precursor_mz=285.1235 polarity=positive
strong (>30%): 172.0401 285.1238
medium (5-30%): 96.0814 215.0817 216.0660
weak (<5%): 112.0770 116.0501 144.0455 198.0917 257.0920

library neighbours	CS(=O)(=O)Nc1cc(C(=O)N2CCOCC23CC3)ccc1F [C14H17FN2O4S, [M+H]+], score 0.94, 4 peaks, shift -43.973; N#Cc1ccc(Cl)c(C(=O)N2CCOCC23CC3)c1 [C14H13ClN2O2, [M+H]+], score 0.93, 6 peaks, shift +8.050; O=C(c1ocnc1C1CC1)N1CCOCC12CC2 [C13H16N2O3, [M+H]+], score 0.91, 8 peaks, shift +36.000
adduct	[M+H]+
formula	C16H16N2O3
precursor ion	C16H17N2O3+
fragments	216.0660 C12H10NO3+; 215.0817 C12H11N2O2+; 172.0401 C10H6NO2+
rdbe	10
smiles	O=C(c1ocnc1-c1ccccc1)N1CCOCC12CC2
name	4-(4-phenyl-1,3-oxazole-5-carbonyl)-7-oxa-4-azaspiro[2.5]octane
instrument	Bruker timsTOF Pro 2
collision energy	20 eV
ccs	162.4
